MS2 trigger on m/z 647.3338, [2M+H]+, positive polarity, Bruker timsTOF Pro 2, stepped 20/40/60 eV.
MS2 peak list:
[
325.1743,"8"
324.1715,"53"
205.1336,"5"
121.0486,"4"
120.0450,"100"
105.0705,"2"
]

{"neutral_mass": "323.1634", "precursor_ion": "C38H43N6O4+", "formula": "C19H21N3O2", "rdbe": "11", "smiles": "c1(C)ccc(CN2CCC(NC(=O)Cc3ccncc3)C2=O)cc1"}
